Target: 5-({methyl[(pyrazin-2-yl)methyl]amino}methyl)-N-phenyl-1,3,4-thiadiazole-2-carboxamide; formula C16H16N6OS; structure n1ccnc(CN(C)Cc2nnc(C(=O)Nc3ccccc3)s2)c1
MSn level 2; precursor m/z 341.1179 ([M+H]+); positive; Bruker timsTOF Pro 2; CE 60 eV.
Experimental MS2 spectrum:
m/z, RA, Ion
66.035, 84, 
93.045, 1000, C5H5N2+
95.061, 65, C5H7N2+
136.087, 302, C7H10N3+
